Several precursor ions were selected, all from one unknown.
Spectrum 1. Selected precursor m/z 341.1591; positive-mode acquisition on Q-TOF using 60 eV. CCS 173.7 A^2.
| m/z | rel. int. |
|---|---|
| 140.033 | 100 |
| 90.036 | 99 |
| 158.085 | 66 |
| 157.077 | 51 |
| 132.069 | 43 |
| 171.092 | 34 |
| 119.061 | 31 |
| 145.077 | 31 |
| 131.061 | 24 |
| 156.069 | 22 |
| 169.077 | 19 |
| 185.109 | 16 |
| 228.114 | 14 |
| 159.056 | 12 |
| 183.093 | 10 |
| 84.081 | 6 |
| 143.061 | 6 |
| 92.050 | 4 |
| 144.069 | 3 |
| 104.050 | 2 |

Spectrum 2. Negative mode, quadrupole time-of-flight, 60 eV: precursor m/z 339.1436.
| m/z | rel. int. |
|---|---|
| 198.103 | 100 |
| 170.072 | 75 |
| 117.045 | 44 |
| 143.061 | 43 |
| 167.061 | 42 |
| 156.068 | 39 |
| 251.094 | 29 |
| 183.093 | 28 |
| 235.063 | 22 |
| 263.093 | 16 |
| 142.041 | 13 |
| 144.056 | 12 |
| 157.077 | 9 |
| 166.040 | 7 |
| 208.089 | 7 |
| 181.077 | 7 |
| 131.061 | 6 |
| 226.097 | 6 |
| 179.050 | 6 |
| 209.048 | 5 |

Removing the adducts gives 340.1518 from 341.1591 as [M+H]+, 340.1509 from 339.1436 as [M-H]-.
What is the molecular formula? C16H19F3N4O. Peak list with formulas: from the [M-H]- precursor, 198.103 C12H12N3-; 170.072 C10H8N3-; 167.061 C11H7N2-; 143.061 C9H7N2-; 117.045 C7H5N2-. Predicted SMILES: CN(CC(F)(F)F)C(=O)N1CCCCC1c1nc2ccccc2[nH]1.
